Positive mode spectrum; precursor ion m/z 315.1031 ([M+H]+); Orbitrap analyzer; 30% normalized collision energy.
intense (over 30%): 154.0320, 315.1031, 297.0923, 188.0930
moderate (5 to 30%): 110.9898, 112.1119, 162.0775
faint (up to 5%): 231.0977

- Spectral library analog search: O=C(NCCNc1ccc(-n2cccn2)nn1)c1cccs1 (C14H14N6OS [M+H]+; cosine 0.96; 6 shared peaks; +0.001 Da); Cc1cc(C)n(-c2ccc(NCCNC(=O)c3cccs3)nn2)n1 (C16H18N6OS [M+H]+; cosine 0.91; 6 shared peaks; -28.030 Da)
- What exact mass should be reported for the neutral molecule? 314.0953
- Anyone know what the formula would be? C15H20Cl2N2O
- Elemental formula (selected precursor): C15H21Cl2N2O+
- Translate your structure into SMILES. c1(CC(=O)NCC2CCCN2CC)c(Cl)cccc1Cl
